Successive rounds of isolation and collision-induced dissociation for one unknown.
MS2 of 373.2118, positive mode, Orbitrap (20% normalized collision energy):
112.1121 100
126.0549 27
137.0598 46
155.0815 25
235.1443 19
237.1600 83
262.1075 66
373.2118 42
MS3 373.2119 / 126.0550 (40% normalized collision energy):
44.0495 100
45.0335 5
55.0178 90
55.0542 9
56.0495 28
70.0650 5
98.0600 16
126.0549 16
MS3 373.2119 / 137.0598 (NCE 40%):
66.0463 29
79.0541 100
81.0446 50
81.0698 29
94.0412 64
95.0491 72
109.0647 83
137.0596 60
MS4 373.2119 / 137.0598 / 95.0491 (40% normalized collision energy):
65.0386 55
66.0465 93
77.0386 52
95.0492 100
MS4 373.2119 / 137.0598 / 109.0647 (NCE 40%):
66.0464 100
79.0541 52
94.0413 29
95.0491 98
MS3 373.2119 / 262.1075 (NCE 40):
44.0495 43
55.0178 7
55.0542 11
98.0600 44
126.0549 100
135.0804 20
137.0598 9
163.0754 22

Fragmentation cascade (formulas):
C21H29N2O4+, minus C15H21NO2 gives C6H8NO2+
C21H29N2O4+, minus C13H20N2O2 gives C8H9O2+, minus C2H2O gives C6H7O+
C21H29N2O4+, minus C13H20N2O2 gives C8H9O2+, minus CO gives C7H9O+
C21H29N2O4+, minus C7H13N gives C14H16NO4+
ADDUCT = [M+H]+
FORMULA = C21H28N2O4
SMILES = COc1ccc2c(c1)OCCN(C(=O)C1CC(=O)N(C3CCCCC3)C1)C2
